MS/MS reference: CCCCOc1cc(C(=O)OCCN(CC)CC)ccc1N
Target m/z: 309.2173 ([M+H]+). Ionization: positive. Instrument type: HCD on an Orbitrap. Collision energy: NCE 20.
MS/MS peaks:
**>30%** 192.102 [C11H14NO2+] 100.112 [C6H14N+]
**5-30%** 309.218 [C17H29N2O3+] 236.128 [C13H18NO3+]
